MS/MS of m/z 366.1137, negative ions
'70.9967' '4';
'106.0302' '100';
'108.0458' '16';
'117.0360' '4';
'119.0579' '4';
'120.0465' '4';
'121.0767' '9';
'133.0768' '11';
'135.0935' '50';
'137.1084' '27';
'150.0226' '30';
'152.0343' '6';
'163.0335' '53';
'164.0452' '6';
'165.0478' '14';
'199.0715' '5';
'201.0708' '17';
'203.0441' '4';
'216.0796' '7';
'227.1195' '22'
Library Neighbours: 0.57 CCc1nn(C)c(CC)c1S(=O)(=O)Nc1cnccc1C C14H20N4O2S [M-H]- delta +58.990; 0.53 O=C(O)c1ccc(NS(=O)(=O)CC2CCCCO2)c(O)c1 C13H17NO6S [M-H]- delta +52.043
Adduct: [M-H]-
Candidate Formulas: C16H21N3O5S (+2.1 ppm), C12H21N3O10 (-4.7 ppm), C9H24ClFN5O5P (+6.0 ppm), C10H21ClF3N5O4 (-6.6 ppm), C13H17N7O6 (-8.3 ppm); 97 CHNOPSFCl formulas within 10 ppm
Formula: C16H21N3O5S
Smiles: c1cc(OC)c(NS(=O)(=O)c2c(CC)nn(C)c2CC)cc1C(=O)O
Instrument: Bruker timsTOF Pro 2
Collision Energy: 60 eV
Ccs: 182.1
